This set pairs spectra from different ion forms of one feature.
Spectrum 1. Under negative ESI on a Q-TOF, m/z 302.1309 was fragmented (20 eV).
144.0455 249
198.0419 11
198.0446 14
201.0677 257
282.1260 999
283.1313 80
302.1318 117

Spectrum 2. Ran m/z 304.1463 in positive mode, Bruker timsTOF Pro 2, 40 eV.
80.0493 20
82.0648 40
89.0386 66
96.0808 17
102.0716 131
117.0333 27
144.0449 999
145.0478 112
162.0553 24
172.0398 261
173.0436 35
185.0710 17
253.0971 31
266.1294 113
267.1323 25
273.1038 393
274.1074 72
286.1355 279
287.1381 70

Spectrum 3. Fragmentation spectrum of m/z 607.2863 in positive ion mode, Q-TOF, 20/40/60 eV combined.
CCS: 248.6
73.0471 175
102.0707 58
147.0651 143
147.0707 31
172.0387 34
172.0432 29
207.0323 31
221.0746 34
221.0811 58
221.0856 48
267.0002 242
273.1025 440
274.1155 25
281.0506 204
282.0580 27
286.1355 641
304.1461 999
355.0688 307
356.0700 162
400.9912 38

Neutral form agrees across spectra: 303.1382 from 302.1309 as [M-H]-; 303.1390 from 304.1463 as [M+H]+; 303.1395 from 607.2863 as [2M+H]+.
Identify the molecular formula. C16H18FN3O2. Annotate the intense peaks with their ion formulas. from the [M-H]- precursor, 282.1260 C16H16N3O2-, 201.0677 C11H9N2O2-, 144.0455 C9H6NO-. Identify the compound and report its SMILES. CNCC1CC(F)CN1C(=O)c1cc2ccccc2c(=O)[nH]1.
